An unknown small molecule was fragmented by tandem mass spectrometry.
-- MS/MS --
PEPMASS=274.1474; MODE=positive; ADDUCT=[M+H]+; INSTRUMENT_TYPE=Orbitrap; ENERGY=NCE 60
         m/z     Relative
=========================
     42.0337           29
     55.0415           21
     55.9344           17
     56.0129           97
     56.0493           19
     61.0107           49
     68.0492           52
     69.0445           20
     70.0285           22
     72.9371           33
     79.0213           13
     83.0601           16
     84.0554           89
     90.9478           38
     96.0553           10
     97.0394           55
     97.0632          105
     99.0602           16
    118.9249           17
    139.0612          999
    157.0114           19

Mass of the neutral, [M+H]+ basis: 274.1474 - 1.0073 = 273.1401 Da
With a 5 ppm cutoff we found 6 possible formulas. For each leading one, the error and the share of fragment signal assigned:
C11H17F2N5O 0.0 ppm, 89%
C13H21ClFN3 -2.5 ppm, 22%
C14H16FN5 +4.2 ppm, 22%
C11H17F2N5O accounts for m/z 139.0612 as C5H7N4O+, something the runner-up C14H16FN5 cannot do.
The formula C11H17F2N5O best accounts for the observed fragments, at 0.0 ppm and RDBE 5.
What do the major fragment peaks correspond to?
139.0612 C5H7N4O+, loss of C6H11F2N
97.0632 C4H7N3+, loss of C7H11F2N2O
97.0394 C4H5N2O+, loss of C7H13F2N3
84.0554 C3H6N3+, loss of C8H12F2N2O
56.0129 C2H2NO+, loss of C9H16F2N4
Everything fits O=C(NCc1cnnn1C)NC1CCC(F)(F)CC1, a C11H17F2N5O molecule.
